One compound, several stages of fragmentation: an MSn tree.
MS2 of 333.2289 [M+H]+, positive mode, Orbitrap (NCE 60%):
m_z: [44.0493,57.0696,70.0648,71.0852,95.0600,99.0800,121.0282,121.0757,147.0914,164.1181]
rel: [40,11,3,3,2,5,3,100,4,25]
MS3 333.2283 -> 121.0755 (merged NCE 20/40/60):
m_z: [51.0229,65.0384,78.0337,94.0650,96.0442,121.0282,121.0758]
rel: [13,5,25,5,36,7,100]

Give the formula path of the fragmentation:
C18H29N4O2+ -(C11H20N2O2)-> C7H9N2+
What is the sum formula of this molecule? C18H28N4O2
SMILES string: CC(NC(=O)CC(C)(C)C)C(=O)N1CCN(c2ccccn2)CC1
Name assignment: 3,3-DIMETHYL-N-{1-OXO-1-[4-(PYRIDIN-2-YL)PIPERAZIN-1-YL]PROPAN-2-YL}BUTANAMIDE
